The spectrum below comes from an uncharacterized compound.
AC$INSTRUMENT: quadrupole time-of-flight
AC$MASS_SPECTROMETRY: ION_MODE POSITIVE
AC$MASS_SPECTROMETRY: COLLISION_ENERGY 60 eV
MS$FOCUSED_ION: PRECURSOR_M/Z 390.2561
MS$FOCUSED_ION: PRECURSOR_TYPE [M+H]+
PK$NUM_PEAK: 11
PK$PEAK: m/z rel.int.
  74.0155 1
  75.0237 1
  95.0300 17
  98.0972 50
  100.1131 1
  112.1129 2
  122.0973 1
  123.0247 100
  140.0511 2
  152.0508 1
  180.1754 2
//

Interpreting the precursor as [M+H]+ gives M = 390.2561 - 1.0073, i.e. 389.2488 Da.
Accurate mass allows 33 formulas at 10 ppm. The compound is C22H32FN3O2 (+2.5 ppm, 8 rings plus double bonds).
Breaking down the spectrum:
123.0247 C7H4FO+, loss of C15H29N3O
98.0972 C6H12N+, loss of C16H21FN2O2
95.0300 C6H4F+, loss of C16H29N3O2
Pieces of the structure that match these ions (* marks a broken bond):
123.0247 *C(=O)c1ccc(F)cc1
98.0972 *N1CCCCCC1
95.0300 *c1ccc(F)cc1
Best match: N-(3-{4-[(azepan-1-yl)methyl]piperidin-1-yl}-3-oxopropyl)-4-fluorobenzamide (C22H32FN3O2), SMILES O=C(NCCC(=O)N1CCC(CN2CCCCCC2)CC1)c1ccc(F)cc1
